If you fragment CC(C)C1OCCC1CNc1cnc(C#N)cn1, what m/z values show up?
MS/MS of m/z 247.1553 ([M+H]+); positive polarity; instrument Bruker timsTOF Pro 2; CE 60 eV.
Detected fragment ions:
- > 30 %: 77.013	106.040	104.025
- 5–30 %: 133.051	79.029	79.053
- ≤ 5 %: 93.033	81.047	94.042	67.029	91.054
Ion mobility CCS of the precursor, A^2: 159.4
